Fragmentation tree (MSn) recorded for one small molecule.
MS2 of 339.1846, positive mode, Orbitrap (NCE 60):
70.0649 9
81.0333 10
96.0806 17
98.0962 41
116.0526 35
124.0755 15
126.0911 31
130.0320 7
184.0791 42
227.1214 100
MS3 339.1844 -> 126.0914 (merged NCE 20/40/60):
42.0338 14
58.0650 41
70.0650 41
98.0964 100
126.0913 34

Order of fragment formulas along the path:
C16H27N4O2S+ -(C9H15N3OS)-> C7H12NO+
Q: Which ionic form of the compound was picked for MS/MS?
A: [M+H]+
Q: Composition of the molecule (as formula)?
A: C16H26N4O2S
Q: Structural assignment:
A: CC(C)c1noc(CN2CCCC(C(=O)N3CCSCC3)C2)n1
